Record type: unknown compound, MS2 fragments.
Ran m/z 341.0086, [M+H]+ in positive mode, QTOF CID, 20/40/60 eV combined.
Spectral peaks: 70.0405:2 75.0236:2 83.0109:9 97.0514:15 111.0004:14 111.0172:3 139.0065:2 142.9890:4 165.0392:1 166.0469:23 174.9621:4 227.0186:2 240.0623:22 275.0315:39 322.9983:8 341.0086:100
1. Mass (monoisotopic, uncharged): 340.0009
2. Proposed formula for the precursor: C10H9ClF3N4O2S+
3. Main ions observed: 322.9983 C10H7ClF3N4OS+, 97.0514 C3H5N4+, 83.0109 C2H2F3+
4. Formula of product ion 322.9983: C10H7ClF3N4OS+
5. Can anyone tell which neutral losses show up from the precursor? H2O (water) to 322.9983
6. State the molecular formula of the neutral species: C10H8ClF3N4O2S
7. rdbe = 7
8. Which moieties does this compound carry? sulfonamide, benzene ring, trifluoromethyl, aryl chloride
9. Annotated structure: O=S(=O)(Nc1ncn(CC(F)(F)F)n1)c1ccc(Cl)cc1
10. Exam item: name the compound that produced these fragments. 4-chloro-N-[1-(2,2,2-trifluoroethyl)-1H-1,2,4-triazol-3-yl]benzene-1-sulfonamide
